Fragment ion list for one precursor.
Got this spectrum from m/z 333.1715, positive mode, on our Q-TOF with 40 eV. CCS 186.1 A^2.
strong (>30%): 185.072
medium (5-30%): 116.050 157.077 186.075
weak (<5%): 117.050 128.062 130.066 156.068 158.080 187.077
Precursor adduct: [M+H]+. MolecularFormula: C20H20N4O. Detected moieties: amide; benzene ring; pyridine; pyrrolidine; pyrazole. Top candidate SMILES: Cc1ccnn1-c1ccc(C(=O)N2CCCC2c2ccccn2)cc1.
